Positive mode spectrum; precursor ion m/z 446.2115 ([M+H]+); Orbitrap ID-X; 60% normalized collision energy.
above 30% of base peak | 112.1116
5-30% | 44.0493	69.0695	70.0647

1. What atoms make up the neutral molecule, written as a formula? C23H31N3O4S
2. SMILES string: COC(=O)c1sc2nc(C)c3c(c2c1NC(=O)CN1CCC(C)CC1)CC(C)(C)OC3
